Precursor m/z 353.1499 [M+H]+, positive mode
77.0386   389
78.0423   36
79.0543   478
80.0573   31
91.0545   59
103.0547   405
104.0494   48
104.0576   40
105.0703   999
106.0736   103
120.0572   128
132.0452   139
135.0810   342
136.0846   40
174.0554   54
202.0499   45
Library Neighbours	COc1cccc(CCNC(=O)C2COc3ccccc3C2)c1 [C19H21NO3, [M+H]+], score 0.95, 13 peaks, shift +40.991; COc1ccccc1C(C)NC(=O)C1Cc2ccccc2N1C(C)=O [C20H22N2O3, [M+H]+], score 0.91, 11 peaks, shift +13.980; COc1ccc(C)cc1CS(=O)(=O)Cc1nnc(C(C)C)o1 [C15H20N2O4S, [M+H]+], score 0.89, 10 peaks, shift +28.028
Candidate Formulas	C20H20N2O4 (+0.9 ppm), C12H24F4N2O3S (-5.0 ppm), C12H25ClN6O2S (-6.2 ppm); 75 CHNOPSFCl formulas within 10 ppm
Formula	C20H20N2O4
Fragments	135.0810 C9H11O+; 105.0703 C8H9+; 103.0547 C8H7+; 79.0543 C6H7+; 77.0386 C6H5+
Smiles	COc1ccccc1C(C)NC(=O)c1cccc(N2C(=O)CCC2=O)c1
Instrument	Bruker timsTOF Pro 2
Collision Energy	60 eV
Ccs	187.7
